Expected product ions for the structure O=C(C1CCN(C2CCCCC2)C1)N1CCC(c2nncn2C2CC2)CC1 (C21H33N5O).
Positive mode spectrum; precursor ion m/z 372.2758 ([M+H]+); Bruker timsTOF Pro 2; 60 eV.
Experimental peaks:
Minor: 68.0497 [C4H6N+] 136.0872 [C7H10N3+] 178.1231 [C11H16NO+]. Moderate: 70.0656 [C4H8N+] 82.0654 [C5H8N+] 83.0855 [C6H11+] 96.0452 [C5H6NO+] 96.0560 [C4H6N3+] 96.0809 [C6H10N+] 98.0603 [C5H8NO+] 110.0715 [C5H8N3+] 110.0966 [C7H12N+] 151.0981 [C7H11N4+] 176.1187 [C10H14N3+] 191.1292 [C10H15N4+] 261.1718 [C14H21N4O+]. Major: 180.1388 [C11H18NO+] 193.1456 [C10H17N4+].
CCS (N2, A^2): 189.5
